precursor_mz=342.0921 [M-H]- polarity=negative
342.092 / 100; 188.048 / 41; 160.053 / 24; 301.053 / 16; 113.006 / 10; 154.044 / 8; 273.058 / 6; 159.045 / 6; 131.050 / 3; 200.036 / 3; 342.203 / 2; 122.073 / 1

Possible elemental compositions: C17H17N3O3S (+0.9 ppm), C9H18F5N3O3S (+1.4 ppm), C12H21ClF2N3O2P (-10.0 ppm); 77 CHNOPSFCl formulas within 10 ppm. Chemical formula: C17H17N3O3S. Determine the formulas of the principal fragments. 301.053 C14H11N3O3S-; 159.045 C10H7O2-; 154.044 C6H8N3S-; 131.050 C9H7O-. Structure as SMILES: C=CCn1c(C)nnc1SCc1cc(=O)oc2c(C)c(O)ccc12. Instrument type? Bruker timsTOF Pro 2. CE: stepped 20/40/60 eV. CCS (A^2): 174.5.
